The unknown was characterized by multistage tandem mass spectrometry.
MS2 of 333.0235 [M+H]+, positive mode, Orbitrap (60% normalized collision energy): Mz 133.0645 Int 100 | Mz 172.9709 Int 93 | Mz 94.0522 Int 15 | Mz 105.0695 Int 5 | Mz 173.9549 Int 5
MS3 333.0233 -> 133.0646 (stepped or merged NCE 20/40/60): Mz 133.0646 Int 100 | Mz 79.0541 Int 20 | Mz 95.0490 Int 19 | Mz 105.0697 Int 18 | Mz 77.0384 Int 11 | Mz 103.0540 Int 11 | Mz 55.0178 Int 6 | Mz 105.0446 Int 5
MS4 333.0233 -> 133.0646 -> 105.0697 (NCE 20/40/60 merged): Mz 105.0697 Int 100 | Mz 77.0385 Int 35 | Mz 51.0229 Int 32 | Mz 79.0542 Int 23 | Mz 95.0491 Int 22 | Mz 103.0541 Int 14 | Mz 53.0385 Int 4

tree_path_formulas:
C15H14BrN2O2+ -(C6H5BrN2O)-> C9H9O+ -(CO)-> C8H9+
Q: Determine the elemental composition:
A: C15H13BrN2O2
Q: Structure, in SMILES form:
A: O=C(Cc1ccc2c(c1)CCO2)Nc1ccc(Br)cn1
